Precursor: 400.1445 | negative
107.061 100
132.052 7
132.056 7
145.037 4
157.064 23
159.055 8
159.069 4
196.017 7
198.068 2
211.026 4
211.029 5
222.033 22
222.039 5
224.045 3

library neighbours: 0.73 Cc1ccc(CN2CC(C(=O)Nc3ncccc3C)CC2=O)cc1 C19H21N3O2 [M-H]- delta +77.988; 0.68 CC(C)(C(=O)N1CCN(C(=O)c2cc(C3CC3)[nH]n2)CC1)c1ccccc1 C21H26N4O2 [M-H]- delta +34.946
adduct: [M-H]-
candidate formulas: C17H25F2N5S2 (-0.4 ppm), C19H23N5O3S (-1.0 ppm), C15H25ClN7O2P (+5.5 ppm), C17H20FN9S (-7.1 ppm), C15H29Cl2N3O5 (+8.4 ppm); 120 CHNOPSFCl formulas within 10 ppm
formula: C19H23N5O3S
precursor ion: C19H22N5O3S-
fragments: 222.033 C9H8N3O2S-; 196.017 C7H6N3O2S-; 107.061 C6H7N2-
smiles: CCCn1c(CCC(=O)Nc2ccc(C)cn2)nc2cc(S(N)(=O)=O)ccc21
instrument: Bruker timsTOF Pro 2
collision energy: 60 eV
ccs: 202.4
